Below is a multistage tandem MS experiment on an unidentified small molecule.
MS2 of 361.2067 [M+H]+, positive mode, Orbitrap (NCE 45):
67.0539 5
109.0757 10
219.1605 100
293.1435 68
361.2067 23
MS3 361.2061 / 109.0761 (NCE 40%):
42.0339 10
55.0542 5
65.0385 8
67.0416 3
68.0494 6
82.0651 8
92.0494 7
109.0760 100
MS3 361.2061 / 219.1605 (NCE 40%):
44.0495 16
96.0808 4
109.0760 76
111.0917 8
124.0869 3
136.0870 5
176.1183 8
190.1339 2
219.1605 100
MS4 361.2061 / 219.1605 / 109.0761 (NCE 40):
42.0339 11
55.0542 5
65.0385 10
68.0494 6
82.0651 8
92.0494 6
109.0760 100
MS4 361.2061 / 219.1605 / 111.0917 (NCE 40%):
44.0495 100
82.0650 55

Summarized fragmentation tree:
C19H29N4OS+, minus C13H20N2OS gives C6H9N2+
C19H29N4OS+, minus C7H10OS gives C12H19N4+, minus C6H10N2 gives C6H9N2+
C19H29N4OS+, minus C7H10OS gives C12H19N4+, minus C6H8N2 gives C6H11N2+
1. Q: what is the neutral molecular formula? C19H28N4OS
2. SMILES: C1C2CN(c3ncnc(C)c3C)CC2CN1C(=O)CSC1CCCC1
